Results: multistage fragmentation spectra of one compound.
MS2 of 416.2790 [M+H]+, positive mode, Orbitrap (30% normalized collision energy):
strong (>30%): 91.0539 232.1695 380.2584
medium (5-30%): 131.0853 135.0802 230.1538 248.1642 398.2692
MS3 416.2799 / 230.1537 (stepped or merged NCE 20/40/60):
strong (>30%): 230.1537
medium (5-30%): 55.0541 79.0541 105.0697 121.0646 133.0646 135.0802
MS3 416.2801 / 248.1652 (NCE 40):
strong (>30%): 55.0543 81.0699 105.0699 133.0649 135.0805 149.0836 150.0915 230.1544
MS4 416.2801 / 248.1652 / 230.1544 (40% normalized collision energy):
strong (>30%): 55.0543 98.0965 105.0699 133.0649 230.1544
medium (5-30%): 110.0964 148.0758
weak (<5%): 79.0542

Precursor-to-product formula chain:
C25H38NO4+, minus C10H18O3 gives C15H20NO+
C25H38NO4+, minus C10H16O2 gives C15H22NO2+, minus H2O gives C15H20NO+
Anyone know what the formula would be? C25H37NO4
Which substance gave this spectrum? salmeterol
Structure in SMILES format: OCc1cc(C(O)CNCCCCCCOCCCCc2ccccc2)ccc1O
